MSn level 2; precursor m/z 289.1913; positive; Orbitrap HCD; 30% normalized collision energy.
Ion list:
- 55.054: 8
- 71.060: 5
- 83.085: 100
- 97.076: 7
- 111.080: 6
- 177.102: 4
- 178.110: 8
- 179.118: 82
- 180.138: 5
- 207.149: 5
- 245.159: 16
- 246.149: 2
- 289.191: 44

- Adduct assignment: [M+H-H2O]+
- Report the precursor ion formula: C17H25N2O2+
- Give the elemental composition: C17H26N2O3
- Proposed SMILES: C1CN(CC(O)c2ccco2)CCN1C(=O)C1CCCCC1
